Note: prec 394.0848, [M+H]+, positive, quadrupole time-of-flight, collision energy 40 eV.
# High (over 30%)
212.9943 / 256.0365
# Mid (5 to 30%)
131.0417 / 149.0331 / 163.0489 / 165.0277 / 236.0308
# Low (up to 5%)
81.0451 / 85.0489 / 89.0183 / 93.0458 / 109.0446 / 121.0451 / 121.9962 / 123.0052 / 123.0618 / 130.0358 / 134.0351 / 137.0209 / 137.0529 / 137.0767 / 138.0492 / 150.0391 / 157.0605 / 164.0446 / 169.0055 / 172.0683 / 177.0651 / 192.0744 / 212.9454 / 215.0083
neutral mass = 393.0770
precursor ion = C15H16F4N3O3S+
fragments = 256.0365 C7H9F3N3O2S+, 212.9943 C5H4F3N2O2S+, 131.0417 C5H5F2N2+, 109.0446 C7H6F+, 81.0451 C4H5N2+
diagnostic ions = 109.0446 = fluorobenzyl
formula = C15H15F4N3O3S
rdbe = 8
groups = sulfonamide; benzene ring; morpholine; pyrazole; trifluoromethyl; aryl fluoride
smiles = Cn1nc(C(F)(F)F)cc1S(=O)(=O)N1CCOCC1c1ccc(F)cc1
